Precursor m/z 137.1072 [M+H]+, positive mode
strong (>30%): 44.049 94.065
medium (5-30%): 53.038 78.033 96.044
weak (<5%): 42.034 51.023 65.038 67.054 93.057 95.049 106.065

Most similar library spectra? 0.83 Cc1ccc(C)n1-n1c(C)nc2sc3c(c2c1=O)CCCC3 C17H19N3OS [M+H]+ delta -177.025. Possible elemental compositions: C8H12N2 (-0.9 ppm). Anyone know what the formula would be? C8H12N2. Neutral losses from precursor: CH5N (methylamine) to 106.065. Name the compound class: Amines. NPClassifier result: Alkaloids > Nicotinic acid alkaloids. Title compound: betahistine. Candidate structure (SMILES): CNCCc1ccccn1. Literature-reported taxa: Caenorhabditis elegans. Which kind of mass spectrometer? Orbitrap ID-X. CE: NCE 60.
